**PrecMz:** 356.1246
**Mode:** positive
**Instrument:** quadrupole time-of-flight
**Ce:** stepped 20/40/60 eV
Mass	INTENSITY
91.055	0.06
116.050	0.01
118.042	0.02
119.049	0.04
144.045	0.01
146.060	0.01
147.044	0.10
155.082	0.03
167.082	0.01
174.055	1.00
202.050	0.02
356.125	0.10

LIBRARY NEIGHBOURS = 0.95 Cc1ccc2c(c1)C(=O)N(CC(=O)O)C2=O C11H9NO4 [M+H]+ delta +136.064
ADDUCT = [M+H]+
CANDIDATE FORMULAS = C18H17N3O5 (+1.4 ppm), C14H23ClFNO6 (-7.0 ppm), C21H19F2NS (-9.3 ppm); 85 CHNOPSFCl formulas within 10 ppm
FORMULA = C18H17N3O5
FRAGMENTS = 174.055 C10H8NO2+, 147.044 C9H7O2+, 91.055 C7H7+
SMILES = Cc1ccc2c(c1)C(=O)N(CC(=O)N1CC3C(=O)N(C)C(=O)C3C1)C2=O
